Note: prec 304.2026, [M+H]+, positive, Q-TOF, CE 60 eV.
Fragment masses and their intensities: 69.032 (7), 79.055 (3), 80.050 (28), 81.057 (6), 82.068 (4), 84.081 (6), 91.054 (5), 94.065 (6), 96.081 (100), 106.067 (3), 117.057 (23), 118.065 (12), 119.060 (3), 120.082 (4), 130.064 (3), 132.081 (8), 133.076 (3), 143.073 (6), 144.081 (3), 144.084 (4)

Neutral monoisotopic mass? 303.1947
Can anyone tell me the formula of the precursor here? C17H26N3O2+
Assign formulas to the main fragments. 132.081 C9H10N+, 118.065 C8H8N+, 117.057 C8H7N+, 96.081 C6H10N+, 80.050 C5H6N+
m/z 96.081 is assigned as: C6H10N+
Name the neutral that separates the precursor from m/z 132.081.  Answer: C8H16N2O2
Top-ranked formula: C17H25N3O2
Compute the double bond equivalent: 7
Substructures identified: amide, tertiary amine, pyridine, pyrrolidine
Candidate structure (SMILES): CN(CC1CCN(C)C1c1cccnc1)C(=O)C1CCOC1
